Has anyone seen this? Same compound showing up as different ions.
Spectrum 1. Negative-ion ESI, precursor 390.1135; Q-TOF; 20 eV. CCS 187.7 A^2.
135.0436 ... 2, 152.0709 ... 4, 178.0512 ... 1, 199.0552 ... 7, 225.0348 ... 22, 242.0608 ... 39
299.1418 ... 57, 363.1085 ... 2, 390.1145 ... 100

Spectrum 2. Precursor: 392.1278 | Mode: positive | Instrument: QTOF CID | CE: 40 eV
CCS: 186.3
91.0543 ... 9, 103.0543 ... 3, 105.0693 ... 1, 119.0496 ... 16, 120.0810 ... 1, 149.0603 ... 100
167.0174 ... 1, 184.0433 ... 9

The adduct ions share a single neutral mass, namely 391.1208 from 390.1135 as [M-H]-; 391.1205 from 392.1278 as [M+H]+.
1. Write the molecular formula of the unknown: C18H21N3O5S
2. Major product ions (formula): from the [M-H]- precursor, 299.1418 C17H19N2O3-; 242.0608 C9H12N3O3S-; 152.0709 C8H10NO2-
3. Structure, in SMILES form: CC(NC(=O)NCCc1ccc2c(c1)OCO2)c1cccc(S(N)(=O)=O)c1
